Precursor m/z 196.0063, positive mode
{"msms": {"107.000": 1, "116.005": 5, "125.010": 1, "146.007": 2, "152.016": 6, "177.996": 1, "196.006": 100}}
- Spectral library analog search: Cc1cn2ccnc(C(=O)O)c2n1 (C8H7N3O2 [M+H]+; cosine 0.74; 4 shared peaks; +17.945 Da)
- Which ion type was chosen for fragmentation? [M+H]+
- Possible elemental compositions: C8H5NO3S (0.0 ppm), C6H7F2NS2 (+1.2 ppm), C8H3ClFN3 (-4.8 ppm)
- What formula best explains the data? C8H5NO3S
- Which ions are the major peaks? 152.016 C7H6NOS+
- Assigned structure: O=C(O)c1cc2cc[nH]c(=O)c2s1
- MS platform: Orbitrap ID-X
- Collision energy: NCE 20
